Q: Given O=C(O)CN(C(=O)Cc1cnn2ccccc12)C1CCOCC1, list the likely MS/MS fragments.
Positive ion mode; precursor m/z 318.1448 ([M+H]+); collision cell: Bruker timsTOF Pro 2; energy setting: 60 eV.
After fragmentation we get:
MINOR | 80.048 [C5H6N+] / 92.050 [C6H6N+] / 93.058 [C6H7N+] / 97.009 / 118.062 / 132.043 [C8H6NO+] / 177.065
MODERATE | 78.033 [C5H4N+] / 105.058 [C7H7N+] / 106.066 [C7H8N+] / 133.077 [C8H9N2+]
MAJOR | 104.050 [C7H6N+] / 131.061 [C8H7N2+]
Ion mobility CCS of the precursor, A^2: 176.6
